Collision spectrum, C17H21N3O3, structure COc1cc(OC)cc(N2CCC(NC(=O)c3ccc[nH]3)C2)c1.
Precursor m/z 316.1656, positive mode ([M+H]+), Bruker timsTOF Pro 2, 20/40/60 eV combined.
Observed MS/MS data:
High (over 30%):
148.0765,206.1184,223.1451,316.1661
Mid (5 to 30%):
94.0301,163.1001,166.0875,178.0869,191.0943,249.1245
Low (up to 5%):
122.0373,137.0605,147.0684,176.0712,190.0872,204.1030
CCS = 179.0
